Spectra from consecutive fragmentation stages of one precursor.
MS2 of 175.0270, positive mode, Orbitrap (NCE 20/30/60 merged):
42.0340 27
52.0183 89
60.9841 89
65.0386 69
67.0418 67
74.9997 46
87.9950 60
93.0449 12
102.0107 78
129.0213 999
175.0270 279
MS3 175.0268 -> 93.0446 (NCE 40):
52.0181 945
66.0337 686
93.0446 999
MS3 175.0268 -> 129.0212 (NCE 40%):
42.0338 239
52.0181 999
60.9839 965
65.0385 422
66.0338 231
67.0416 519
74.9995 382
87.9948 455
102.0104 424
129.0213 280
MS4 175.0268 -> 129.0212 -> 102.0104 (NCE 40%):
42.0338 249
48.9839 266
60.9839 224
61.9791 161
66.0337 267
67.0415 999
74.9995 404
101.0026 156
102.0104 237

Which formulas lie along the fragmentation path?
C6H8ClN2O2+ -(CH3ClO2)-> C5H5N2+
C6H8ClN2O2+ -(CH2O2)-> C5H6ClN2+ -(CHN)-> C4H5ClN+
ADDUCT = [M+H]+
FORMULA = C6H7ClN2O2
SMILES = Cc1c(Cl)cnn1CC(=O)O
